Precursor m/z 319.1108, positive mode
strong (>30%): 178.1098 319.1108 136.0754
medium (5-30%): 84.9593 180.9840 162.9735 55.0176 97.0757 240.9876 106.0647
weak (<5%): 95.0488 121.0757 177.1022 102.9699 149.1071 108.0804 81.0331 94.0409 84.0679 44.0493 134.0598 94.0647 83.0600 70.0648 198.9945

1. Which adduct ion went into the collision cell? [M+H-H2O]+
2. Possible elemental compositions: C11H18ClF5N4 (+0.2 ppm), C16H20N2O4S (-0.9 ppm), C19H16F4O (+1.1 ppm), C17H21FN2S2 (+3.2 ppm), C18H21ClO4 (+3.7 ppm); 43 CHNOPSFCl formulas within 5 ppm
3. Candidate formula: C16H20N2O4S
4. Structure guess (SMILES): c1ccccc1S(=O)(=O)N1CCN(CC(O)c2ccco2)CC1
5. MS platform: Orbitrap ID-X
6. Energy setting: merged NCE 20/30/60
